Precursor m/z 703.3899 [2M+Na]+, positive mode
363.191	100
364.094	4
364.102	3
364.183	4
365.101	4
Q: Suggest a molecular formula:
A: C18H24N6O
Q: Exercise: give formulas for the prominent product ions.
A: 363.191 C18H24N6NaO+
Q: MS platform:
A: Bruker timsTOF Pro 2
Q: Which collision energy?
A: stepped 20/40/60 eV
Q: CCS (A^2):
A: 257.6
